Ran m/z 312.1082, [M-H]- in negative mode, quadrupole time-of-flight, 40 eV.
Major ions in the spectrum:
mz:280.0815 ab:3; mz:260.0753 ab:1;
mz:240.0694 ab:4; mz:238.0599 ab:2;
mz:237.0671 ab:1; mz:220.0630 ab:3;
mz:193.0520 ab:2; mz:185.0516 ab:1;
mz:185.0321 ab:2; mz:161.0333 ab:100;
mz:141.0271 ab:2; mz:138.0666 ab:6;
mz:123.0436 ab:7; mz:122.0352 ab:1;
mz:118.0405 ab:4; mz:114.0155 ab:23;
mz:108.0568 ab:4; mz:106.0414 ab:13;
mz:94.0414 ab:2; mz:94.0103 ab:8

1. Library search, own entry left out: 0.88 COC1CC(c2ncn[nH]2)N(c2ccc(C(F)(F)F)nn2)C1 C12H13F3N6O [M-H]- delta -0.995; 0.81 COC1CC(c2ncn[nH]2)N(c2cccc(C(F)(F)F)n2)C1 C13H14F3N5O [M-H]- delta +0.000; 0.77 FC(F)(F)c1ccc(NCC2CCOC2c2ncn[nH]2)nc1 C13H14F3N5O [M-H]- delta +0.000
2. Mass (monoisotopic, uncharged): 313.1150
3. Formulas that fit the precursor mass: C13H14F3N5O (+1.4 ppm), C15H20FNO3S (+2.2 ppm), C9H21Cl2N7O (-9.5 ppm); 38 CHNOPSFCl formulas within 10 ppm
4. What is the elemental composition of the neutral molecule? C13H14F3N5O
5. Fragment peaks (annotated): 161.0333 C6H4F3N2-, 138.0666 C6H8N3O-, 106.0414 C5H4N3-
6. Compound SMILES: COC1CC(c2ncn[nH]2)N(c2ccc(C(F)(F)F)cn2)C1
7. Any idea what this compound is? 2-[(2S,4R)-4-methoxy-2-(1H-1,2,4-triazol-5-yl)pyrrolidin-1-yl]-5-(trifluoromethyl)pyridine
